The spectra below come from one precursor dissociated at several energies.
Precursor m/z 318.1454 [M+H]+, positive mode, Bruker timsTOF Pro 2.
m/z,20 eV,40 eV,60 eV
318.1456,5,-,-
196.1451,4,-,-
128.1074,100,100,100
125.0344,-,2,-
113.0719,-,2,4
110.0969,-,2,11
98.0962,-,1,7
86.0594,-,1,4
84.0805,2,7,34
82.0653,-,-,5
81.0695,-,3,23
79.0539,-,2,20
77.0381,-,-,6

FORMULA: C16H19N3O4
SMILES: OCC1CCCCN1Cc1nc(-c2ccc3c(c2)OCO3)no1
